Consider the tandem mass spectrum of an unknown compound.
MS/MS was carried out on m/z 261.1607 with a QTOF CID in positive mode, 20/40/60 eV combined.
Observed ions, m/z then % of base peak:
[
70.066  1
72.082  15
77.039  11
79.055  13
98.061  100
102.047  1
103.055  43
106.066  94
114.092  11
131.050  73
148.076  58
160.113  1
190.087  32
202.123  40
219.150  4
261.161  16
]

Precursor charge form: [M+H]+. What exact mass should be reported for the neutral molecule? 260.1525. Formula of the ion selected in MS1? C15H21N2O2+. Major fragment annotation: 202.123 C13H16NO+; 190.087 C11H12NO2+; 148.076 C9H10NO+; 131.050 C9H7O+; 106.066 C7H8N+; 103.055 C8H7+; 98.061 C5H8NO+; 72.082 C4H10N+. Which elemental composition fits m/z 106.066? C7H8N+. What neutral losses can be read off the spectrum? C4H9N (pyrrolidine) to 190.087. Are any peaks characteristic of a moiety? 77.039 = phenyl. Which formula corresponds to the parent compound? C15H20N2O2. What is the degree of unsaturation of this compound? 7. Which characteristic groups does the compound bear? amide, benzene ring, pyrrolidine. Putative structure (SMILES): CC(=O)NC(CC(=O)N1CCCC1)c1ccccc1.
